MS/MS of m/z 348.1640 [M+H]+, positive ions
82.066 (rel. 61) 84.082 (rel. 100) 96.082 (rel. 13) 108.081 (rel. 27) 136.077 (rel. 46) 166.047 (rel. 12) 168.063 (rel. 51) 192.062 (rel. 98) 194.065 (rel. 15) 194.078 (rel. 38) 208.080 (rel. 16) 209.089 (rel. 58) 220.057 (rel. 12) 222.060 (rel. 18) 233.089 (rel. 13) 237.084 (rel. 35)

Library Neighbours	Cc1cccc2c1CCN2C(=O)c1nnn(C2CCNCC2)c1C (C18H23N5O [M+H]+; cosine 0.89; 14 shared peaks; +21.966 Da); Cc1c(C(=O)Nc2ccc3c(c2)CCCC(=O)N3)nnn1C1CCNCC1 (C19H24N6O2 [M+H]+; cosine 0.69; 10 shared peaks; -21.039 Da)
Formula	C17H19F2N5O
Fragments	166.047 C9H6F2N+; 84.082 C5H10N+; 82.066 C5H8N+
Diagnostic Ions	84.082 = tetrahydropyridinium (piperidine type)
Groups	amide; secondary amine; benzene ring; piperidine; aryl fluoride
Smiles	Cc1c(C(=O)N2CCc3c(F)cc(F)cc32)nnn1C1CCNCC1
Instrument	Bruker timsTOF Pro 2
Collision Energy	40 eV
Ccs	191.9
